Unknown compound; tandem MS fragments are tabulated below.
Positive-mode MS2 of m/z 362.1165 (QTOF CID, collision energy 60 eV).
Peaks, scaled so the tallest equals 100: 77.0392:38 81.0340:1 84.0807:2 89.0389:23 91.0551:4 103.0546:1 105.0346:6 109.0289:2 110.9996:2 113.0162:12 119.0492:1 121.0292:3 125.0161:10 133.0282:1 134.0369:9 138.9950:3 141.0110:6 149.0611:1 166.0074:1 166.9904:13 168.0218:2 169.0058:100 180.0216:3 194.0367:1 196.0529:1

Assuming [M+H]+, what neutral mass results? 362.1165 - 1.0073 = 361.1092 Da.
Within 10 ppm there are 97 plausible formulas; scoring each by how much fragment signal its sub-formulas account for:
C16H21ClFNO5 0.0 ppm, 100%
C15H21FNO6P +0.5 ppm, 100%
C14H17F2N3O6 +1.9 ppm, 100%
C19H20ClNO4 +3.2 ppm, 100%
C18H20NO5P +3.6 ppm, 100%
C14H17F2N3O6 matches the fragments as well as C19H20ClNO4; still, the formula is C19H20ClNO4 (+3.2 ppm, RDBE 10).
Interpretation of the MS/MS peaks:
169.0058 C8H6ClO2+, loss of C11H15NO2
166.9904 C8H4ClO2+, loss of C11H17NO2
113.0162 C6H6Cl+, loss of C13H15NO4
89.0389 C7H5+, loss of C12H16ClNO4
77.0392 C6H5+, loss of C13H16ClNO4; phenyl
Compound: C1(CN(CC)Cc2c(Cl)cccc2C(=O)O)COc2ccccc2O1; Formula: C19H20ClNO4
